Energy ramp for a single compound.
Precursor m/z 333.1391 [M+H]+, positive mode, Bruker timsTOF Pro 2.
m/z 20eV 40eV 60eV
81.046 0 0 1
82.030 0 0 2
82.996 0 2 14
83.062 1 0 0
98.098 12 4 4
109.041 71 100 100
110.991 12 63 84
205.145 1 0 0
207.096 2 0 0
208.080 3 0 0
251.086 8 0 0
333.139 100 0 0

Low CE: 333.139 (C16H21N4O2S+) most intense. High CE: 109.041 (C5H5N2O+) most intense.
{"formula": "C16H20N4O2S", "smiles": "Cn1cc(C(=O)NCC2CCN(C(=O)c3ccsc3)CC2)cn1"}
